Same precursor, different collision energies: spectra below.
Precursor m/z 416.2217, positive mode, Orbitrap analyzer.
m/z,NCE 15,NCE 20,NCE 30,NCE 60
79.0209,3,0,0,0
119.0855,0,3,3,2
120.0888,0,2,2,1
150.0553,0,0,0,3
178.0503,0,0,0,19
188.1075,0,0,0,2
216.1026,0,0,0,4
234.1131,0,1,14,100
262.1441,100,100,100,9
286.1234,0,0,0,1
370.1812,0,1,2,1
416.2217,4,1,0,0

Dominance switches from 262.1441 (C15H20NO3+) to 234.1131 (C13H16NO3+) across the collision energy range.
Q: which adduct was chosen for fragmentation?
[M+H]+
Exercise: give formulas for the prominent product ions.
262.1441 C15H20NO3+, 234.1131 C13H16NO3+, 178.0503 C9H8NO3+
What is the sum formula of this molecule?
C27H29NO3
Identified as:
ITD-1
Canonical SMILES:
CCOC(=O)C1=C(C)NC2=C(C(=O)CC(C)(C)C2)C1c1ccc(-c2ccccc2)cc1
